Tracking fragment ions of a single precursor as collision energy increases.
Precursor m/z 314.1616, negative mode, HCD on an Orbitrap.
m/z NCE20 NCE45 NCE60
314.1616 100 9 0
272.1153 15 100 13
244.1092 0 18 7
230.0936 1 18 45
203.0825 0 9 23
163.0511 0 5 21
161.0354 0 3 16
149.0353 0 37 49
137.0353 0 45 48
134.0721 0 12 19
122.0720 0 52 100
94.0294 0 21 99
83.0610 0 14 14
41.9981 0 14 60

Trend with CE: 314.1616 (C16H20N5O2-) dominant early, 122.0720 (C6H8N3-) dominant late.
{"adduct": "[M-H]-", "formula": "C16H21N5O2", "smiles": "CC(C)n1cnnc1C1CCN(C(=O)c2cncc(O)c2)CC1"}
